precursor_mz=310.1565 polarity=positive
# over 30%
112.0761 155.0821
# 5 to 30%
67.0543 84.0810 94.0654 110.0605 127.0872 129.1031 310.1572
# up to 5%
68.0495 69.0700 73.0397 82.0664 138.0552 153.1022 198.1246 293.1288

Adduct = [M+H]+
Candidate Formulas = C15H20FN3O3 (+1.1 ppm), C8H17F2N9O2 (+6.1 ppm), C10H23N5O4S (+6.9 ppm), C13H20ClN7 (+7.6 ppm); 27 CHNOPSFCl formulas within 10 ppm
Formula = C15H20FN3O3
Diagnostic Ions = 84.0810 = tetrahydropyridinium (piperidine type)
Smiles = NC(=O)C1CCN(C(=O)NCCOc2ccc(F)cc2)CC1
Name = N1-[2-(4-fluorophenoxy)ethyl]piperidine-1,4-dicarboxamide
Instrument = Bruker timsTOF Pro 2
Collision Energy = 20/40/60 eV combined
Ccs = 171.7
